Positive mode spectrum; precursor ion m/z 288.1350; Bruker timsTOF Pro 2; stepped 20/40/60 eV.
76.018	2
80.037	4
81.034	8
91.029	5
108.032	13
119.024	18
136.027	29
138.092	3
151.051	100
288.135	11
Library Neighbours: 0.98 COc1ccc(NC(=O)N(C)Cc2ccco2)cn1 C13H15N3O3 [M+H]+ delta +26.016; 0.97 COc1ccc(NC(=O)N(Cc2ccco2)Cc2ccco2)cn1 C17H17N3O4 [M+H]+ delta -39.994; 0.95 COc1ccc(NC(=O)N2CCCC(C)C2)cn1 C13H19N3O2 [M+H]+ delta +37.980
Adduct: [M+H]+
Formula: C15H17N3O3
Rdbe: 9
Smiles: COc1ccc(NC(=O)N(Cc2ccco2)C2CC2)cn1
